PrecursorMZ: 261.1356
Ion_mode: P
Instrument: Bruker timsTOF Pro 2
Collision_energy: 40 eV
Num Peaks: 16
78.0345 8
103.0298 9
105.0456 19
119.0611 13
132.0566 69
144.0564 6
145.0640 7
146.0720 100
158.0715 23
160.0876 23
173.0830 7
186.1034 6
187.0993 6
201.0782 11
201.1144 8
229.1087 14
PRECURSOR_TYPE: [M+H]+. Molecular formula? C13H16N4O2. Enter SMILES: COC(=O)N1CCCN(c2ncccc2C#N)CC1. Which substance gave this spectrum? methyl 4-(3-cyanopyridin-2-yl)-1,4-diazepane-1-carboxylate.
